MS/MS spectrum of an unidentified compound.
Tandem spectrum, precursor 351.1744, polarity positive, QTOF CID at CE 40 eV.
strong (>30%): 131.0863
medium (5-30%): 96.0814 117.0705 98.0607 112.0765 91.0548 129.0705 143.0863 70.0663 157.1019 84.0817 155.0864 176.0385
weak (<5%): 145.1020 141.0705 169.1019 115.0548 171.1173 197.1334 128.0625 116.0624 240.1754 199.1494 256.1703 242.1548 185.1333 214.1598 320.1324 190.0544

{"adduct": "[M+H]+", "neutral_mass": "350.1664", "fragments": "143.0863 C11H11+, 131.0863 C10H11+, 129.0705 C10H9+, 117.0705 C9H9+, 112.0765 C6H10NO+, 98.0607 C5H8NO+, 96.0814 C6H10N+, 91.0548 C7H7+", "diagnostic_ions": "91.0548 = benzyl/tropylium; 70.0663 = pyrrolinium (proline/pyrrolidine immonium)", "formula": "C18H26N2O3S", "rdbe": "7", "smiles": "CNS(=O)(=O)CC(=O)N1CCCC1CC1CCCc2ccccc21"}
